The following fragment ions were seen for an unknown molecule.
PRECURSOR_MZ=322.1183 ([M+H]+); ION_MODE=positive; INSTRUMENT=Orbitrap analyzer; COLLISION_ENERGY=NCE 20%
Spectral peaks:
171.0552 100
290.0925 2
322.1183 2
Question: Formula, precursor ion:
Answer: C18H16N3O3+
Question: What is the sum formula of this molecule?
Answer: C18H15N3O3
Question: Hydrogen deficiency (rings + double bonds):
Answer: 13
Question: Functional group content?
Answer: ester; amide; methoxy; benzene ring; pyrazole
Question: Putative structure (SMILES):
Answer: c1ccnn1-c1ccc(C(=O)Nc2ccccc2C(=O)OC)cc1
